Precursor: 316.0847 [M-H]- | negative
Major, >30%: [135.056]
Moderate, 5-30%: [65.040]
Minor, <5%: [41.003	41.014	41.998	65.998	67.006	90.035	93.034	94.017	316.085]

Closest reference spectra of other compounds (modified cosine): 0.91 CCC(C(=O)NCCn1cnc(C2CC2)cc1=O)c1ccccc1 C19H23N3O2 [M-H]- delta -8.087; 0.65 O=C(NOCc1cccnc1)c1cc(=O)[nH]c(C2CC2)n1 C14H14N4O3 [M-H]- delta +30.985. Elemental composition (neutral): C16H16ClN3O2. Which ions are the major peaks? 135.056 C7H7N2O-, 41.998 CNO-. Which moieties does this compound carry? amide; benzene ring; pyrimidine; aryl chloride. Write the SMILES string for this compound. O=C(NCCn1cnc(C2CC2)cc1=O)c1ccc(Cl)cc1. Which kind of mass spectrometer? Orbitrap ID-X, MSn scans merged into one pseudo-MS2. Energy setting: stepped or merged NCE 20/30/40/60.
